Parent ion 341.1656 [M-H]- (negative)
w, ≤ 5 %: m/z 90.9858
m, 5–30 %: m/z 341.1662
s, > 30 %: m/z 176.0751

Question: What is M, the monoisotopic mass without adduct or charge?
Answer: 342.1726
Question: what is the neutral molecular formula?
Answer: C15H26N4O3S
Question: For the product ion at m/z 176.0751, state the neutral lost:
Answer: C8H11N3O
Question: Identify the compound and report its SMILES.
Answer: CC(C)c1nn(C)cc1NC(=O)N1CCC(C)(C)S(=O)(=O)CC1
Question: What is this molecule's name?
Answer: 7,7-dimethyl-N-[1-methyl-3-(propan-2-yl)-1H-pyrazol-4-yl]-1,1-dioxo-1lambda6,4-thiazepane-4-carboxamide
Question: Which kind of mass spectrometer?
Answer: Bruker timsTOF Pro 2
Question: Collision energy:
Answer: 20 eV
Question: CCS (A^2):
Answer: 183.7
